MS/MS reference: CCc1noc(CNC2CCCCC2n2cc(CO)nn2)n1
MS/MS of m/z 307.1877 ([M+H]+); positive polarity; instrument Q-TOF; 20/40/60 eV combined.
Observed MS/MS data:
<peaks>
'110.0971': 100 = C7H12N+;
'181.1341': 54 = C10H17N2O+;
'261.1716': 46;
'81.0707': 40 = C6H9+;
'208.1450': 27 = C11H18N3O+;
'79.0550': 26 = C6H7+;
'235.1562': 19;
'136.1127': 16;
'153.1392': 15;
'163.1236': 13;
'98.0973': 13 = C6H12N+;
'134.0971': 10
</peaks>
